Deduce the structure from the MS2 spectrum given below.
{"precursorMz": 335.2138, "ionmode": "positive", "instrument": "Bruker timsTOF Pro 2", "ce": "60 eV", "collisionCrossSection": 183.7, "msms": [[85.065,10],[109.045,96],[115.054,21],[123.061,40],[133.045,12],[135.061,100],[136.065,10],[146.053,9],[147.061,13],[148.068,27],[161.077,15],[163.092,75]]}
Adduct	[M+H]+
Formula	C19H27FN2O2
Smiles	Fc1cccc(C2C(C)CCN2C(=O)CCNC(=O)CC(C)C)c1
